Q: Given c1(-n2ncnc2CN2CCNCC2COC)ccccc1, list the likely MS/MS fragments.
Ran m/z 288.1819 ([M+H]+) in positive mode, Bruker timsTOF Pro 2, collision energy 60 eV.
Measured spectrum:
mz <- c(143.1182, 128.0955, 114.0922, 111.0927, 100.0768, 98.0847, 97.0764, 96.0689, 94.0667, 86.0607, 85.0770, 85.0531, 84.0688, 84.0456, 83.0612, 82.0661, 80.0501)
intensity <- c(15, 11, 3, 29, 33, 100, 15, 4, 2, 3, 10, 8, 4, 5, 49, 37, 7)
